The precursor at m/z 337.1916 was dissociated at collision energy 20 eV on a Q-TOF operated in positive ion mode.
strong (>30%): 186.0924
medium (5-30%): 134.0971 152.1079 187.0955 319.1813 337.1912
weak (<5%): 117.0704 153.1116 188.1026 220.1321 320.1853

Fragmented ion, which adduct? [M+H]+. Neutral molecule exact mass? 336.1838. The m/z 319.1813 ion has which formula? C21H23N2O+. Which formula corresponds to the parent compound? C21H24N2O2. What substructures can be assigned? amide; alcohol; benzene ring; indole. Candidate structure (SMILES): C(NC(=O)CCCc1c[nH]c2ccccc12)C(O)Cc1ccccc1. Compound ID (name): N-(2-hydroxy-3-phenylpropyl)-4-(1H-indol-3-yl)butanamide.
